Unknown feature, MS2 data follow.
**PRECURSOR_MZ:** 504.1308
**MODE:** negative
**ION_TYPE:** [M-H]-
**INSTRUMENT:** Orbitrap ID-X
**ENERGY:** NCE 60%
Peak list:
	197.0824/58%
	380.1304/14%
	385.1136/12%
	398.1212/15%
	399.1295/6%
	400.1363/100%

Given [M-H]-, one obtains M = 504.1308 + 1.0073 = 505.1381 Da.
The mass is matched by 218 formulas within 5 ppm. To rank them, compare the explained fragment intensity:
C14H22F3N7O10 +0.1 ppm, 100%
C28H27NO4S2 -0.1 ppm, 100%
C26H21F2N5O2S -0.6 ppm, 100%
Peak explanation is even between C26H21F2N5O2S and C14H22F3N7O10. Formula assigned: C26H21F2N5O2S (-0.6 ppm, RDBE 18).
Fragment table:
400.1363 C23H16F2N5-, loss of C3H4O2S
380.1304 C23H15FN5-, loss of C3H5FO2S
The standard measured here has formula C26H21F2N5O2S and structure c1cc2c(cc1-c1cnn(C)c1)ncn2-c1cc(NS(=O)(=O)C2CC2)cc(-c2ccc(F)cc2F)c1.
Caveat: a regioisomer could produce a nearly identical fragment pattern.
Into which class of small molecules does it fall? Phenylbenzimidazoles
